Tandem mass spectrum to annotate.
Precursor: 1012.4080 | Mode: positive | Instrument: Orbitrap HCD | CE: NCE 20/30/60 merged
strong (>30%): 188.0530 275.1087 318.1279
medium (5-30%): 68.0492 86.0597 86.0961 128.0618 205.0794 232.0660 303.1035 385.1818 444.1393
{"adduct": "[M+H]+", "formula": "C50H62ClN11O6S2", "smiles": "Cc1nc(Nc2ncc(C(=O)Nc3c(C)cccc3Cl)s2)cc(N2CCN(C(=O)CCCCCCC(=O)NC(C(=O)N3CC(O)CC3C(=O)NCc3ccc(-c4scnc4C)cc3)C(C)(C)C)CC2)n1"}
